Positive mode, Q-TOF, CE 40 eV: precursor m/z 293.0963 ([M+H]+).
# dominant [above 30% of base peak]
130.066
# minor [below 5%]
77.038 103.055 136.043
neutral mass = 292.0882
formula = C14H16N2O3S
groups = amide, sulfone, benzene ring, indole
name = 4-[2-(1H-indol-3-yl)acetyl]-1lambda6-thiomorpholine-1,1-dione
smiles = c1cccc2c(CC(=O)N3CCS(=O)(=O)CC3)c[nH]c12
